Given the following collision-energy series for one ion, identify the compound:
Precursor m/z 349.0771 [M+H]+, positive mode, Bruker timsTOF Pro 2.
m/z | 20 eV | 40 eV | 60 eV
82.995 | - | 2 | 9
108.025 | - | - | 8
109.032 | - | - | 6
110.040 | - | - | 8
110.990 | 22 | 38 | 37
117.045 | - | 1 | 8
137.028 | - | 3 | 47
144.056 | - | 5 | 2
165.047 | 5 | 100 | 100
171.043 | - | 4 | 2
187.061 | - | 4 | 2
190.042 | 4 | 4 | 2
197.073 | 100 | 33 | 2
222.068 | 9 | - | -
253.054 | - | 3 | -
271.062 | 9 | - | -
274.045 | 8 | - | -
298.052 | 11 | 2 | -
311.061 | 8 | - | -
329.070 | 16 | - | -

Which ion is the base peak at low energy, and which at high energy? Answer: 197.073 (C9H10FN2O2+) and 165.047 (C8H6FN2O+), respectively.
Assigned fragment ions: 329.070 C15H13N4O3S+; 298.052 C14H10N4O2S+; 197.073 C9H10FN2O2+; 165.047 C8H6FN2O+. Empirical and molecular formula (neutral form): C15H13FN4O3S. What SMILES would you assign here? COC(=O)Nc1cc(NCc2noc(-c3ccsc3)n2)ccc1F.
